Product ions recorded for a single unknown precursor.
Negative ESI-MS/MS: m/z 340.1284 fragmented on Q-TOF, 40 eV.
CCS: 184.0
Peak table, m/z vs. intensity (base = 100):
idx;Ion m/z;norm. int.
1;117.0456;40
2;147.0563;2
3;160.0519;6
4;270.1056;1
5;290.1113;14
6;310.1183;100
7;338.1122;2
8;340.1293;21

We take [M-H]-, so the intact neutral weighs 340.1284 + 1.0073 = 341.1357 Da.
Elemental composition C16H18F3N3O2 (+1.7 ppm, RDBE 8), picked from 56 formulas within 10 ppm.
Explaining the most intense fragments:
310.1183 C15H15F3N3O-, loss of formaldehyde (CH2O)
290.1113 C15H14F2N3O-, loss of CH3FO
160.0519 C8H6N3O-, loss of C8H11F3O
117.0456 C7H5N2-, loss of C9H12F3NO2
Fragmentation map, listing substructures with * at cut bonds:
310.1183 *c1nc2cc(C(=O)NC3CCC(C(F)(F)F)CC3)ccc2[nH]1
160.0519 *NC(=O)c1ccc2[nH]c(*)nc2c1
117.0456 *c1ccc2[nH]c(*)nc2c1
Structure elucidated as O=C(NC1CCC(C(F)(F)F)CC1)c1ccc2[nH]c(CO)nc2c1; its formula is C16H18F3N3O2.
